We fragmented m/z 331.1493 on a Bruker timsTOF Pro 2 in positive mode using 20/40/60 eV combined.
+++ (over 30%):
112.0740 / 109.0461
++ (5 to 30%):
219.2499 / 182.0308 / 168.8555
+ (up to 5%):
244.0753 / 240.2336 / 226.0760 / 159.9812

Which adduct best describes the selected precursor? [M+NH4]+
Neutral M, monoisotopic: 313.1148
Elemental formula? C15H20FNO3S
Fragment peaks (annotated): 112.0740 C6H10NO+, 109.0461 C7H6F+
Substructure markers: 109.0461 = fluorobenzyl
Structure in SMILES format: Cc1cc(S(=O)(=O)N(CC2CCOC2)C2CC2)ccc1F
